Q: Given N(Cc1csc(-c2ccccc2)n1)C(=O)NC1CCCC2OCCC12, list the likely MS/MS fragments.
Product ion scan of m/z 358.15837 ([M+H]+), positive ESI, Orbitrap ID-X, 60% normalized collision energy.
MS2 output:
174.03718 999 C10H8NS+
70.99464 485
104.04914 125 C7H6N+
44.97916 62
79.05393 42 C6H7+
119.07253 24 C8H9N+
